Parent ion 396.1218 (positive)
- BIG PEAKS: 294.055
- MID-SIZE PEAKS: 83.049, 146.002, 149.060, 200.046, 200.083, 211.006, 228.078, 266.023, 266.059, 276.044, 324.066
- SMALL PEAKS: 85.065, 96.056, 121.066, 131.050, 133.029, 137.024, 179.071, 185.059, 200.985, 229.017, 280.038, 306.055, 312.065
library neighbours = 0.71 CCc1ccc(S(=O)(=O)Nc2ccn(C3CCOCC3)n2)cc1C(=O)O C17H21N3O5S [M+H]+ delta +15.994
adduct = [M+H]+
formula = C17H21N3O6S
precursor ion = C17H22N3O6S+
rdbe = 9
smiles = CCOc1ccc(S(=O)(=O)Nc2ccn(C3CCOCC3)n2)cc1C(=O)O
name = 2-ethoxy-5-{[1-(oxan-4-yl)-1H-pyrazol-3-yl]sulfamoyl}benzoic acid
instrument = Bruker timsTOF Pro 2
collision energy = 40 eV
ccs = 187.5
